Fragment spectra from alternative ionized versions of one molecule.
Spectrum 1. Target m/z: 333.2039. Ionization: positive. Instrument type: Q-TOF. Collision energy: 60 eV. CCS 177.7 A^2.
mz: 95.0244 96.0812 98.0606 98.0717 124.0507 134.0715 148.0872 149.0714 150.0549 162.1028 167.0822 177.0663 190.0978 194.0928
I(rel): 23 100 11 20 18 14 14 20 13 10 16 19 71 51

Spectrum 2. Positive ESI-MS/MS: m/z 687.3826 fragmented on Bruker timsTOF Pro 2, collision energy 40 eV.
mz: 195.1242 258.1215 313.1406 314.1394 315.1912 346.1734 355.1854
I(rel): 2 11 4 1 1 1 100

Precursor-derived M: 332.1966 from 333.2039 as [M+H]+, 332.1967 from 687.3826 as [2M+Na]+.
Q: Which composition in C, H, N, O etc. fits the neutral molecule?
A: C16H24N6O2
Q: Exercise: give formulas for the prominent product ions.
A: from the [M+H]+ precursor, 194.0928 C9H12N3O2+; 190.0978 C10H12N3O+; 98.0717 C4H8N3+; 96.0812 C6H10N+; 95.0244 C4H3N2O+
Q: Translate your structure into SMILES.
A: CC(C)Oc1cc(N2CCCC(O)(Cc3nncn3C)C2)ncn1
